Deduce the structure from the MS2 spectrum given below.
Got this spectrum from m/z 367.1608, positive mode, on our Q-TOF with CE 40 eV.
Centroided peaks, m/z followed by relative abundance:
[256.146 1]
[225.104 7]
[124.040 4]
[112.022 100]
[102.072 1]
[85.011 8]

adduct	[M+H]+
formula	C17H23FN4O2S
smiles	Cc1ncsc1CN1CC(F)CC1CN(C)C(=O)c1c(C)noc1C
